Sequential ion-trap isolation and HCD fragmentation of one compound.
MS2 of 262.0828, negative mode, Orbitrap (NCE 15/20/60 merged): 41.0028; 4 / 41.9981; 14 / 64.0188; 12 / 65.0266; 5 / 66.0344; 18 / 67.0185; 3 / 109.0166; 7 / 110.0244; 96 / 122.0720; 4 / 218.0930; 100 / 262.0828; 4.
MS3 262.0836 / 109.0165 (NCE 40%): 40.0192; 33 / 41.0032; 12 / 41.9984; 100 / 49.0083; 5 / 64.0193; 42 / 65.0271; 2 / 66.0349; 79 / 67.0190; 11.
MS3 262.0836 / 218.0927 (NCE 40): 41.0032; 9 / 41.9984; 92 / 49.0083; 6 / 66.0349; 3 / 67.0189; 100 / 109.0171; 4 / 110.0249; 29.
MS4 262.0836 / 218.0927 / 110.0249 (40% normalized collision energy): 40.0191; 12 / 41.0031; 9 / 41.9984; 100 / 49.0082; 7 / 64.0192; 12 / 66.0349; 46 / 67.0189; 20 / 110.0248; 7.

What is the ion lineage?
C12H12N3O4-, minus C7H9N2O2 gives C5H3NO2-
C12H12N3O4-, minus CO2 gives C11H12N3O2-, minus C6H8N2 gives C5H4NO2-
{"adduct": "[M-H]-", "formula": "C12H13N3O4", "smiles": "Cc1c(CNC(=O)c2ccc(C(=O)O)o2)cnn1C"}
